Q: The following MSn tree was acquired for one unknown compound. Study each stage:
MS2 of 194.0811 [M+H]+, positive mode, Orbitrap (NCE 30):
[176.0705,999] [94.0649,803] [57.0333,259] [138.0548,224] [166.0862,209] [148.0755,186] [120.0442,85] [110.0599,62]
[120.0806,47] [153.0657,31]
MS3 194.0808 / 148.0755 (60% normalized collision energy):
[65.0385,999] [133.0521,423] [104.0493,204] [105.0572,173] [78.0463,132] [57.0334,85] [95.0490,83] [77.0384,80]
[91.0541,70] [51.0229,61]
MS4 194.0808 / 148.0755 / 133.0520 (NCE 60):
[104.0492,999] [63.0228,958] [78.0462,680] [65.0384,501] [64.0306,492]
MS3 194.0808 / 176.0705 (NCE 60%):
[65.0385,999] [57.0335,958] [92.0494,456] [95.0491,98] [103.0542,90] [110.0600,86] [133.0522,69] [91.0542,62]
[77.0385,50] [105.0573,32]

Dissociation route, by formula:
C10H12NO3+, minus CH2O2 gives C9H10NO+, minus CH3 gives C8H7NO+
C10H12NO3+, minus H2O gives C10H10NO2+
FORMULA: C10H11NO3
SMILES: C(=O)(CC)Nc1cccc(C(=O)O)c1
